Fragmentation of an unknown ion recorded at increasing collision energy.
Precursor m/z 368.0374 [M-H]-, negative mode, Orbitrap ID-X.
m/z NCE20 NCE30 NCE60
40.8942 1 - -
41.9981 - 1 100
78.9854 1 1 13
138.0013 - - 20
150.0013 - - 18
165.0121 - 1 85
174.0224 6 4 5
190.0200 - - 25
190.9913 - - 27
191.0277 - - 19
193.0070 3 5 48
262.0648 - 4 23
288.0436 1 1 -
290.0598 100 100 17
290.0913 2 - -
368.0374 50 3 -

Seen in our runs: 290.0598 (C13H12N3O3S-) tops the low-energy scan, 41.9981 (CNO-) tops the high-energy scan.
Question: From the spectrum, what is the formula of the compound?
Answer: C14H15N3O5S2
Question: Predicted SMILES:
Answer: CS(=O)(=O)N1CCCC1C(=O)Nc1nc2cc3c(cc2s1)OCO3
